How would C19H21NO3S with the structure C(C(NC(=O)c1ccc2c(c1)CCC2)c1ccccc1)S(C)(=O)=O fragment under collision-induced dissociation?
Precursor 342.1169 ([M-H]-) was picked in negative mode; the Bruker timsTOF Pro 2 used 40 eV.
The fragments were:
ions = [(63.9635, 21, "O2S-"), (77.9791, 19, "CH2O2S-"), (78.9867, 67, "CH3O2S-"), (93.0023, 100, "C2H5O2S-"), (159.0813, 22, "C11H11O-"), (160.0757, 3, "C10H10NO-"), (262.1238, 6, "C18H16NO-")]
CCS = 188.9
